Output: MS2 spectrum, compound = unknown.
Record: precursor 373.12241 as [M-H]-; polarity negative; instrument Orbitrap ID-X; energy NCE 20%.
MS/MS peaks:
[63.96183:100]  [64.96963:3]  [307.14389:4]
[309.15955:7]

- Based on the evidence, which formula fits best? C19H22N2O4S
- Structure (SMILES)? C1CCN(c2ccc(NC(=O)Cc3ccc(OCC)cc3)cc2)S1(=O)=O
